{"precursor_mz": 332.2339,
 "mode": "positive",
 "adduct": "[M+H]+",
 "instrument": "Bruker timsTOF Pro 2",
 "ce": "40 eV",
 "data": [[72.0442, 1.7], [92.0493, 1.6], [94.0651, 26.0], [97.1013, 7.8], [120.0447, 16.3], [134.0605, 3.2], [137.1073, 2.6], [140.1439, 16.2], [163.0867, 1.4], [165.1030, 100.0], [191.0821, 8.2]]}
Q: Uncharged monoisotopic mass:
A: 331.2260
Q: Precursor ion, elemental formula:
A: C19H30N3O2+
Q: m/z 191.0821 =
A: C10H11N2O2+
Q: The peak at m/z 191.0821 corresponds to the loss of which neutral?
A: C9H19N
Q: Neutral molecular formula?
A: C19H29N3O2
Q: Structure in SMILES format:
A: CCNC(=O)c1cccc(NC(=O)CN(C)C2CCC(C)CC2)c1
